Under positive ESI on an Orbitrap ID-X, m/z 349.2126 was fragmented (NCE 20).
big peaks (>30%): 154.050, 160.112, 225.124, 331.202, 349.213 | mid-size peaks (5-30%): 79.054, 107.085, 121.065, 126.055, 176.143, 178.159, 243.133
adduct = [M+H]+
fragments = 331.202 C19H27N2O3+, 225.124 C11H17N2O3+, 178.159 C12H20N+, 176.143 C12H18N+, 160.112 C11H14N+, 154.050 C7H8NO3+, 126.055 C6H8NO2+, 107.085 C8H11+
formula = C19H28N2O4
smiles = Cc1cc(COCC(=O)N2CC(C)(C)OC3(CC4CCC3C4)C2)no1
